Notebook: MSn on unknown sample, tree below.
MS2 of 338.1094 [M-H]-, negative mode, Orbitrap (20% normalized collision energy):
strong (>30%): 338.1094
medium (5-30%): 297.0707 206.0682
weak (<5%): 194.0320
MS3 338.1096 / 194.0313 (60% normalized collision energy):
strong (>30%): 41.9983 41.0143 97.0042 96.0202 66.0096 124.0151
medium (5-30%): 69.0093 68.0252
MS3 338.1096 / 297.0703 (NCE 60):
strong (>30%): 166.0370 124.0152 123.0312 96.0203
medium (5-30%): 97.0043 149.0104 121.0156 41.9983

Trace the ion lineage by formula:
C13H16N5O6-, minus C7H12O3 gives C6H4N5O3-
C13H16N5O6-, minus C3H5 gives C10H11N5O6-
Question: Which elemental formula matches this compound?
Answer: C13H17N5O6
Question: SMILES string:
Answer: C1(O)C(O)C(CO)OC1n1c(=O)n(CC=C)c2c(=O)nc(N)[nH]c21
